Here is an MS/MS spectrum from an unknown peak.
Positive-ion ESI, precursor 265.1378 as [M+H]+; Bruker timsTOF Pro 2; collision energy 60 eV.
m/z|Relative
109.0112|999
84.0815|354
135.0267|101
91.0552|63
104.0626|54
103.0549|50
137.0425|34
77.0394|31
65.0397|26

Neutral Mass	264.1296
Fragments	137.0425 C8H9S+, 135.0267 C8H7S+, 109.0112 C6H5S+, 84.0815 C5H10N+, 77.0394 C6H5+
Formula	C14H20N2OS
Groups	amide, secondary amine, thioether, benzene ring, piperidine
Smiles	O=C(NCCSc1ccccc1)C1CCCNC1
